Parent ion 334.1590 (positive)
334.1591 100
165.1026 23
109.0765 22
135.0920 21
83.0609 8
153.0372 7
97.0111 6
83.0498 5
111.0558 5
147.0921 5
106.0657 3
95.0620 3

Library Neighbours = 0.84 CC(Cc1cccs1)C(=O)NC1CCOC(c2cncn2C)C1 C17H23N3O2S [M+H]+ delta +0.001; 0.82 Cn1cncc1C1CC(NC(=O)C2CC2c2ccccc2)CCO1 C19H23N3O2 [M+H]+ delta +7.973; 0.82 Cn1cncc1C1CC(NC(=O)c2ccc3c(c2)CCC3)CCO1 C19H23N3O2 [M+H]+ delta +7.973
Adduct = [M+H]+
Formula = C17H23N3O2S
Fragments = 165.1026 C9H13N2O+; 135.0920 C8H11N2+; 109.0765 C6H9N2+
Groups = amide, thiophene, imidazole
Smiles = Cn1cncc1C1CC(NC(=O)CCCc2cccs2)CCO1
Instrument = Bruker timsTOF Pro 2
Collision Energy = stepped 20/40/60 eV
Ccs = 183.1
